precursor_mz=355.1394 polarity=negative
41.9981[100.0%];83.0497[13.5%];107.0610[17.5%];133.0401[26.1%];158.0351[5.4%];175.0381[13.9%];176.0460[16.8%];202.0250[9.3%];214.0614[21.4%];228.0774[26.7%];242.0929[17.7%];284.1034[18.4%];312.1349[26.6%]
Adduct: [M-H]-
Neutral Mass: 356.1485
Candidate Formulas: C8H21ClF4N8O (+1.1 ppm), C13H21ClN8O2 (-2.6 ppm), C15H30Cl2N2OS (+3.1 ppm), C11H20ClF3N8 (+4.3 ppm), C18H20N4O4 (-5.0 ppm); 39 CHNOPSFCl formulas within 5 ppm
Formula: C18H20N4O4
Neutral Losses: CHNO (isocyanic acid) to 312.1349
Groups: amide; pyridine; pyrimidine
Smiles: Cc1cc(C(=O)NC2C3CCOC3C23CCC3)nc2[nH]c(=O)[nH]c(=O)c12
Instrument: Orbitrap ID-X
Collision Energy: NCE 60%
